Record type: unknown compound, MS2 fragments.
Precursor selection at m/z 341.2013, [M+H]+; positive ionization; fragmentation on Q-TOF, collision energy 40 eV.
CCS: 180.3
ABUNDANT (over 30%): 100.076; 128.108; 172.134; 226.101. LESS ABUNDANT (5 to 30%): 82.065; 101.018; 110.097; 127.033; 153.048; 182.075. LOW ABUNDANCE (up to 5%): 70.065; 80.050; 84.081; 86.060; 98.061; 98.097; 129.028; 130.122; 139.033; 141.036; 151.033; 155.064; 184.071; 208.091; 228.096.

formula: C16H28N4O2S
smiles: CC1CN(CC(O)CN2CCN(c3nccs3)CC2)CC(C)O1
